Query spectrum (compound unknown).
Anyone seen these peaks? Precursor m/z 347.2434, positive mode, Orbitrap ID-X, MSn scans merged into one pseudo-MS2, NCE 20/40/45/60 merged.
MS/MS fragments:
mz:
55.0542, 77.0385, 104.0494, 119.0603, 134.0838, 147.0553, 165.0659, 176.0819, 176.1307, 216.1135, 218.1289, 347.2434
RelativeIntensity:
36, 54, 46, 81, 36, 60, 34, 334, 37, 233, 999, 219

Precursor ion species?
[M+H]+
Formula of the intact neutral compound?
C19H30N4O2
Inferred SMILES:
CCC1(C)CN(C(=O)NCc2cc(C)nc(N3CCCC3)c2)CCO1
